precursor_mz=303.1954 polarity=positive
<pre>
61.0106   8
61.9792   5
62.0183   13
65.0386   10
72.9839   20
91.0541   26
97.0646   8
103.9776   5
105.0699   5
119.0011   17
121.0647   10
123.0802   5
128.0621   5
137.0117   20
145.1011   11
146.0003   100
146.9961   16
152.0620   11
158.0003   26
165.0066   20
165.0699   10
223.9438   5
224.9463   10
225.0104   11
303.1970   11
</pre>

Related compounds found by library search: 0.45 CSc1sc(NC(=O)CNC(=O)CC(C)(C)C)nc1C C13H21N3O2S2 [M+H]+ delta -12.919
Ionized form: [M+H]+
Which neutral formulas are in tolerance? C19H26O3 (-0.2 ppm), C14H27ClN4O (+2.6 ppm), C12H23FN6O2 (+4.9 ppm); 9 CHNOPSFCl formulas within 5 ppm
Chemical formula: C19H26O3
Which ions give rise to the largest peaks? 145.1011 C11H13+, 121.0647 C8H9O+, 97.0646 C6H9O+, 91.0541 C7H7+, 65.0386 C5H5+
Assigned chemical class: Androstane steroids
Functional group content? ketone, alcohol, steroid-type tetracycle
SMILES: CC12CC(O)C3C(CCC4=CC(=O)CCC43C)C1CCC2=O
Identity: 11beta-Hydroxyandrost-4-ene-3,17-dione
Genus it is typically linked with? Homo
Which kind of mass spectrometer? Orbitrap ID-X, MSn scans merged into one pseudo-MS2
Which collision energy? NCE 20/30/40/60 merged
